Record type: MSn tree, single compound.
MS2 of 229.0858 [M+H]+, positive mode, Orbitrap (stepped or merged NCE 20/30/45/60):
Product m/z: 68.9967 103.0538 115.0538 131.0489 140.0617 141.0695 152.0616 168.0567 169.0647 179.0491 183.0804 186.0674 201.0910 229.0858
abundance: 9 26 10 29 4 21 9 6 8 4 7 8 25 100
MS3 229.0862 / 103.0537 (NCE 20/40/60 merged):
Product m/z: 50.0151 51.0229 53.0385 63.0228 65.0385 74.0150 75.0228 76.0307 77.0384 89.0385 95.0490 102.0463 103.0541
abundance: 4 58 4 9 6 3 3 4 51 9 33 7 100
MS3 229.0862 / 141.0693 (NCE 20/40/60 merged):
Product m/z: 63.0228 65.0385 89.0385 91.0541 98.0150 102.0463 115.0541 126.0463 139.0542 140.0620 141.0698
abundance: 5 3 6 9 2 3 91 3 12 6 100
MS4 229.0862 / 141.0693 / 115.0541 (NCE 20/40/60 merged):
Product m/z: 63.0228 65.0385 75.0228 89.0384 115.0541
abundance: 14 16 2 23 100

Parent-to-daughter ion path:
C14H13O3+, minus C6H6O3 gives C8H7+
1. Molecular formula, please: C14H12O3
2. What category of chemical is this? Phenylpropanoids and polyketides / Kavalactones
3. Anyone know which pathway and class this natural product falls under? Shikimates and Phenylpropanoids > Styrylpyrones
4. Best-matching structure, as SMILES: COc1cc(C=Cc2ccccc2)oc(=O)c1
5. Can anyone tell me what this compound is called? Desmethoxyyangonin
6. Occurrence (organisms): Piper methysticum, Piper majusculum, Alpinia zerumbet, Lindera umbellata and 12 more
